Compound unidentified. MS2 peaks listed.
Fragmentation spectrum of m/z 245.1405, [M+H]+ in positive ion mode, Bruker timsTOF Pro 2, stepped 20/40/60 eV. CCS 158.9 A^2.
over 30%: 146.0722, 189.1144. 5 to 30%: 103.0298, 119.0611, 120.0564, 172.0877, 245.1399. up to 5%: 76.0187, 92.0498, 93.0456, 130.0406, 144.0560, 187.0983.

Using [M+H]+, the arithmetic 245.1405 - 1.0073 gives 244.1332 Da for M.
10 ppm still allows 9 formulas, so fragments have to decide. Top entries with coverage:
C13H16N4O +3.3 ppm, 100%
C11H21N2O2P -3.4 ppm, 84%
C12H21ClN2O -4.2 ppm, 82%
C12H20O5 +8.8 ppm, 41%
best_formula=C13H16N4O ppm_error=+3.3 rdbe=8
Breaking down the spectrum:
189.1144 C10H13N4+, loss of C3H4O
172.0877 C10H10N3+, loss of C3H7NO
146.0722 C8H8N3+, loss of C5H9NO
120.0564 C6H6N3+, loss of C7H11NO
119.0611 C7H7N2+, loss of C6H10N2O
103.0298 C6H3N2+, loss of C7H14N2O
76.0187 C5H2N+, loss of C8H15N3O
Portions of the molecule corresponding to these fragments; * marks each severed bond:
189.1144 *N1CCN(c2cccc(C#N)n2)CC1
172.0877 *CCN(CC*)c1cccc(C#N)n1
120.0564 *N(*)c1cccc(C#N)n1
103.0298 *c1cccc(C#N)n1
Match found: C13H16N4O / CCC(=O)N1CCN(c2cccc(C#N)n2)CC1
